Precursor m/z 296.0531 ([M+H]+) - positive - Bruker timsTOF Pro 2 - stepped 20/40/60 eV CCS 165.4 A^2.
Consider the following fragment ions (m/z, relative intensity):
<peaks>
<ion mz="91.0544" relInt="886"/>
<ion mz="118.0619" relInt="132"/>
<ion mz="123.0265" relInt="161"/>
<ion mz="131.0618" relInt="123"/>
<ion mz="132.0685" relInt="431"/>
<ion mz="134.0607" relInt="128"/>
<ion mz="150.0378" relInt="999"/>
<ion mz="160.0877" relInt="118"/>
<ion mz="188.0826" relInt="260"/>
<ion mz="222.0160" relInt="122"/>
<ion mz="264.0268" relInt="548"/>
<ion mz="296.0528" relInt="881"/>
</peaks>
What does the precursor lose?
CH4O (methanol) to 264.0268
Predicted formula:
C12H13N3O2S2
Give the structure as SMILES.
COC(=O)CSc1nnc(Nc2cccc(C)c2)s1
So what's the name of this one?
methyl 2-({5-[(3-methylphenyl)amino]-1,3,4-thiadiazol-2-yl}sulfanyl)acetate
